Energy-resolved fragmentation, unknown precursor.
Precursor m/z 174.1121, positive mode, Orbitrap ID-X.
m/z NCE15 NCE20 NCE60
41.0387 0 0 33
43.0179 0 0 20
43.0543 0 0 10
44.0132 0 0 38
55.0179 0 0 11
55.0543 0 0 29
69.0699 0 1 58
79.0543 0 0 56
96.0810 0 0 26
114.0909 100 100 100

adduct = [M+H]+
formula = C8H15NO3
class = Lipids and lipid-like molecules > Fatty Acyls > Fatty acids and conjugates
name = 6-Acetamidohexanoic acid
smiles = CC(=O)NCCCCCC(=O)O
